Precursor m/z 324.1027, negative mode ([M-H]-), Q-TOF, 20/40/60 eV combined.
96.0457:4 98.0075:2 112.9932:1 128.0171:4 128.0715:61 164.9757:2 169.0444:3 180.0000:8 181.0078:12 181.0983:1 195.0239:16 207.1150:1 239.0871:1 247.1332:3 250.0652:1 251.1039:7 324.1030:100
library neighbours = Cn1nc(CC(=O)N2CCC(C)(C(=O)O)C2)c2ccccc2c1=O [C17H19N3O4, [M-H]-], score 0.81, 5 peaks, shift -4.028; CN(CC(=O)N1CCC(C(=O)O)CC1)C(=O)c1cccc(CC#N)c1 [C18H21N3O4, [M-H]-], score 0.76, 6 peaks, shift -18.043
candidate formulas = C14H25ClFNS2 (-0.4 ppm), C14H19N3O4S (+1.1 ppm), C10H18F2N5O3P (-4.8 ppm), C13H22F2NO2PS (+7.0 ppm), C14H20ClN5S (-8.7 ppm); 56 CHNOPSFCl formulas within 10 ppm
formula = C14H19N3O4S
precursor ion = C14H18N3O4S-
rdbe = 7
smiles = Cc1nscc1C(=O)N(C)CC(=O)N1CCC(C(=O)O)CC1
